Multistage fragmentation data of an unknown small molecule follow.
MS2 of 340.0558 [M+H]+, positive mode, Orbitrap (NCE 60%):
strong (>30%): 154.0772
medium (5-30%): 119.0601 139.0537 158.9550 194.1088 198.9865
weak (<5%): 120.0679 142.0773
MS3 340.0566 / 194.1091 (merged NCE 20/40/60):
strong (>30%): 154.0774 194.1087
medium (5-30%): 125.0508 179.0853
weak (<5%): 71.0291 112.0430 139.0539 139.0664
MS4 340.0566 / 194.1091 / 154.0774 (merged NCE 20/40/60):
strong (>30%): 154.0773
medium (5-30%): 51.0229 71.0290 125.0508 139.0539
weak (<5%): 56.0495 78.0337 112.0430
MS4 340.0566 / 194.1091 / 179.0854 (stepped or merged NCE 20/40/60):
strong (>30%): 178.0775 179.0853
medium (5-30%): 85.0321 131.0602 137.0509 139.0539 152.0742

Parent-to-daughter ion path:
C13H16BrFN5+, minus C3H3BrN2 gives C10H13FN3+, minus C3H4 gives C7H9FN3+
C13H16BrFN5+, minus C3H3BrN2 gives C10H13FN3+, minus CH3 gives C9H10FN3+
Question: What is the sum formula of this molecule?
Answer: C13H15BrFN5
Question: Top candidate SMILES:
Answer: CCc1ncnc(N2CC(Cn3cc(Br)cn3)C2)c1F
